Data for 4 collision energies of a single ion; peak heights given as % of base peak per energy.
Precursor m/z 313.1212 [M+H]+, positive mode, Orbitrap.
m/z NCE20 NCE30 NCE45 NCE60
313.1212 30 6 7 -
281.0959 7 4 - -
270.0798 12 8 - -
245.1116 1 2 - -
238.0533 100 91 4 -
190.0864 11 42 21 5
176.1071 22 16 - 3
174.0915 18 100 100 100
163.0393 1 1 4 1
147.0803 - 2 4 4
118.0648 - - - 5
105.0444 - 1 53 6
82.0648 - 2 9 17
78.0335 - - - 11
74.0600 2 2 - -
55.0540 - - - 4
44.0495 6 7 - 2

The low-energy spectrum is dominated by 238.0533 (C11H12NO3S+), the high-energy spectrum by 174.0915 (C11H12NO+).
Question: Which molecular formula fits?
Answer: C14H20N2O4S
Question: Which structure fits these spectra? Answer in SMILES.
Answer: COCCNS(=O)(=O)c1ccc(N2CCCCC2=O)cc1
Question: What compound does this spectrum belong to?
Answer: N-(2-methoxyethyl)-4-(2-oxo-1-piperidinyl)benzenesulfonamide
